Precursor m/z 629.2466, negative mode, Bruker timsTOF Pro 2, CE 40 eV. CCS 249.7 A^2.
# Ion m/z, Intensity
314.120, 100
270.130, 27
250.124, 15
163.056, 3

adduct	[2M-H]-
formula	C18H18FNO3
smiles	CC(Cc1cccc(F)c1)C(=O)NCc1ccc(C(=O)O)cc1
name	4-({2-[(3-fluorophenyl)methyl]propanamido}methyl)benzoic acid
